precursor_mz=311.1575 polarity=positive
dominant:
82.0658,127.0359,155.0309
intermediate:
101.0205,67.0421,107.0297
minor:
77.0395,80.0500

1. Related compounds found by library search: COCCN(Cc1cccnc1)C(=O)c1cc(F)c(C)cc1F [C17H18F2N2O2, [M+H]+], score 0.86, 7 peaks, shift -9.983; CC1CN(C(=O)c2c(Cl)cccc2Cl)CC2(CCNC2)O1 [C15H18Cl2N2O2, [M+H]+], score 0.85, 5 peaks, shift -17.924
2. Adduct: [M+H]+
3. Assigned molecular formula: C16H20F2N2O2
4. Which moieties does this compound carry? amide; secondary amine; benzene ring; morpholine; pyrrolidine; aryl fluoride
5. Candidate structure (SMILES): Cc1cc(F)c(C(=O)N2CC(C)OC3(CCNC3)C2)cc1F
6. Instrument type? Bruker timsTOF Pro 2
7. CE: 60 eV
8. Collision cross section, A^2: 175.2
